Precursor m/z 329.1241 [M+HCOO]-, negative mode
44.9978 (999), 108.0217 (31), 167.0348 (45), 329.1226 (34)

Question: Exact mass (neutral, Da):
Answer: 284.1260
Question: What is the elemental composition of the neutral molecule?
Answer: C14H20O6
Question: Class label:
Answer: Organic oxygen compounds > Organooxygen compounds > Carbohydrates and carbohydrate conjugates
Question: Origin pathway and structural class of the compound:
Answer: Shikimates and Phenylpropanoids / Phenylethanoids (C6-C2)
Question: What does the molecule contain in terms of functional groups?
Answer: alcohol; glycoside; benzene ring
Question: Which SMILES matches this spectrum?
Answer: OCC1OC(OCCc2ccccc2)C(O)C(O)C1O
Question: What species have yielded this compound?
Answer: Rosa gallica, Rhodiola sachalinensis, Rhodiola rosea, among others
Question: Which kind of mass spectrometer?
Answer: Orbitrap ID-X, MSn scans merged into one pseudo-MS2
Question: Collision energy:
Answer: stepped or merged NCE 15/20/40/60
